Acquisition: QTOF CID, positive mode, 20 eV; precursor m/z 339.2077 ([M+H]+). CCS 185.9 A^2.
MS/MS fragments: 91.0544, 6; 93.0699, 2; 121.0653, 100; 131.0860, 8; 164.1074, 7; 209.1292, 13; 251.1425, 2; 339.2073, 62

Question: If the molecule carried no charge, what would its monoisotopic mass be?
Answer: 338.1994
Question: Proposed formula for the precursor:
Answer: C21H27N2O2+
Question: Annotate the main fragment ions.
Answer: 209.1292 C11H17N2O2+; 131.0860 C10H11+; 121.0653 C8H9O+
Question: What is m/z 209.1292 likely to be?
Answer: C11H17N2O2+
Question: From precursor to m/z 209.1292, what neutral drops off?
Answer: C10H10
Question: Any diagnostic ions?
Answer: 91.0544 = benzyl/tropylium
Question: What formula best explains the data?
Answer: C21H26N2O2
Question: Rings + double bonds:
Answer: 10
Question: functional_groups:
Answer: amide, methoxy, tertiary amine, benzene ring
Question: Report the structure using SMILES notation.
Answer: COc1ccccc1CN(C)CC(=O)NC1CCCc2ccccc21
